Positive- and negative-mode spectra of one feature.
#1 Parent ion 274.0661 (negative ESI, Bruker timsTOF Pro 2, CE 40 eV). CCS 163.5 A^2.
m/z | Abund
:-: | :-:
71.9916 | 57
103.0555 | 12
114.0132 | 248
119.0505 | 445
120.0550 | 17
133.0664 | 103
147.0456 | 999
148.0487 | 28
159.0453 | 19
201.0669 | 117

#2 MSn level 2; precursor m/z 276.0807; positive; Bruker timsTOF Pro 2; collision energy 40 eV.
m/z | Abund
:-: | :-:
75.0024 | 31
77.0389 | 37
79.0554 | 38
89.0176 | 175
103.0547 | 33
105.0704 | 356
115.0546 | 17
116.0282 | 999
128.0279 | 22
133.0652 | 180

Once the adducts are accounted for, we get 275.0734 from 274.0661 as [M-H]-, 275.0734 from 276.0807 as [M+H]+.
Formula: C13H13N3O2S
Fragments: from the [M-H]- precursor, 147.0456 C9H7O2-, 133.0664 C9H9O-, 119.0505 C8H7O-, 114.0132 C3H4N3S-
Smiles: Cc1nsc(NC(=O)C2COc3ccccc3C2)n1
Name: N-(3-methyl-1,2,4-thiadiazol-5-yl)-3,4-dihydro-2H-1-benzopyran-3-carboxamide
